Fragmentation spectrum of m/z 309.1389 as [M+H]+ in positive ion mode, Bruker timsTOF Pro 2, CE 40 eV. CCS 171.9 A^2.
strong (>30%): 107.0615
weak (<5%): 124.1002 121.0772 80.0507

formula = C14H20N4O2S
groups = sulfonamide, pyridine, pyrazole
smiles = CCN(c1cccnc1)S(=O)(=O)c1c(C)nn(CC)c1C
name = N,1-diethyl-3,5-dimethyl-N-(pyridin-3-yl)-1H-pyrazole-4-sulfonamide
